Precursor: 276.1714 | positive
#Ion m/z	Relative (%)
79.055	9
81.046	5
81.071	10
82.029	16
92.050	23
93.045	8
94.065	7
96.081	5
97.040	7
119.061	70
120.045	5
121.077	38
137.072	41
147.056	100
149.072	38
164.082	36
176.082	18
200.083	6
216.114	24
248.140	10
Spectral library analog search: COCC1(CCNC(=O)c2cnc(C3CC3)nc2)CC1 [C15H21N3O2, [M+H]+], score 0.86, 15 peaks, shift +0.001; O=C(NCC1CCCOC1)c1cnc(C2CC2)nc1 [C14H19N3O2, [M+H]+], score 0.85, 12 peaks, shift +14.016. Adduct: [M+H]+. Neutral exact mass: 275.1634. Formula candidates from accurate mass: C8H21N9S (+0.2 ppm), C12H22FN3O3 (-1.4 ppm), C15H21N3O2 (+2.7 ppm), C10H22ClN7 (+5.8 ppm), C8H18FN9O (+8.3 ppm); 9 CHNOPSFCl formulas within 10 ppm. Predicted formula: C15H21N3O2. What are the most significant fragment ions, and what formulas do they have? 216.114 C12H14N3O+; 176.082 C9H10N3O+; 164.082 C8H10N3O+; 149.072 C8H9N2O+; 147.056 C8H7N2O+; 121.077 C7H9N2+; 119.061 C7H7N2+; 92.050 C6H6N+. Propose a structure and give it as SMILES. COCC1(CNC(=O)c2cnc(C3CC3)nc2)CCC1. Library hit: 2-cyclopropyl-N-{[1-(methoxymethyl)cyclobutyl]methyl}pyrimidine-5-carboxamide. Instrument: Bruker timsTOF Pro 2. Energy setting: 40 eV. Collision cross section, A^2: 172.3.
